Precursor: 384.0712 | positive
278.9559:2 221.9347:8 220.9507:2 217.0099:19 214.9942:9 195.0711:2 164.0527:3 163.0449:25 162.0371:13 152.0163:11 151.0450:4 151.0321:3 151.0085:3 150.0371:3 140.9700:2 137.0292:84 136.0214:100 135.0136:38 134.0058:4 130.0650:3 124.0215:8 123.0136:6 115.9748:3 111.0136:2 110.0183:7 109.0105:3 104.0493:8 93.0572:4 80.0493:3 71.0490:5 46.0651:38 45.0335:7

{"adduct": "[M+H]+", "formula": "C12H21N3O5S3", "precursor_ion": "C12H22N3O5S3+", "fragments": "137.0292 C7H7NS+; 136.0214 C7H6NS+; 46.0651 C2H8N+", "class": "Organoheterocyclic compounds / Thienothiazines", "smiles": "CCNC1CN(CCCOC)S(=O)(=O)c2sc(S(N)(=O)=O)cc21", "name": "Brinzolamide", "instrument": "Orbitrap ID-X", "collision_energy": "NCE 60%"}
